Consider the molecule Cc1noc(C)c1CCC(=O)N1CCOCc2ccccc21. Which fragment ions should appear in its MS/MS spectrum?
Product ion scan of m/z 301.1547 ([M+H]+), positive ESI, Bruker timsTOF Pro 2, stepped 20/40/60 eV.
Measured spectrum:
Product m/z;Intensity;ion
68.0503;18;C4H6N+
77.0395;6;C6H5+
82.0659;4;C5H8N+
90.0469;3;C7H6+
91.0548;4;C7H7+
104.0504;4;C7H6N+
105.0706;7;C8H9+
106.0662;9;C7H8N+
107.0735;17;C7H9N+
110.0606;66;C6H8NO+
117.0579;56;C8H7N+
124.0760;3;C7H10NO+
130.0658;4;C9H8N+
131.0727;2;C9H9N+
132.0449;17;C8H6NO+
132.0813;70;C9H10N+
150.0918;89;C9H12NO+
152.0711;6;C8H10NO2+
170.0834;3;
301.1554;100;C17H21N2O3+
CCS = 166.7
